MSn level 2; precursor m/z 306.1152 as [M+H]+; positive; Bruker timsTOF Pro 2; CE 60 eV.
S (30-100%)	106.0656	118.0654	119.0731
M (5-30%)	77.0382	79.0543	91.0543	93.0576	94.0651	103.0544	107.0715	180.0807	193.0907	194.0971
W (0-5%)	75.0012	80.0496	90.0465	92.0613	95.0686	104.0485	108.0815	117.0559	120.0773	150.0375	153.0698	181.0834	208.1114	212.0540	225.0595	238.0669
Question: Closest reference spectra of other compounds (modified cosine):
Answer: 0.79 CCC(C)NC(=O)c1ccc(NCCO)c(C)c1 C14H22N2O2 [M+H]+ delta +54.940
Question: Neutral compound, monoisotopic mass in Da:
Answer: 305.1086
Question: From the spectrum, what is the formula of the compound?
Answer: C16H19NO3S
Question: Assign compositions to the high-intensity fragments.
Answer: 119.0731 C8H9N+, 118.0654 C8H8N+, 106.0656 C7H8N+, 94.0651 C6H8N+, 93.0576 C6H7N+, 91.0543 C7H7+, 79.0543 C6H7+, 77.0382 C6H5+
Question: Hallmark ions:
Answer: 91.0543 = benzyl/tropylium, 77.0382 = phenyl
Question: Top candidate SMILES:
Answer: CCc1cccc(S(=O)(=O)Nc2cccc(CCO)c2)c1
Question: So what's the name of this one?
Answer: 3-ethyl-N-[3-(2-hydroxyethyl)phenyl]benzene-1-sulfonamide
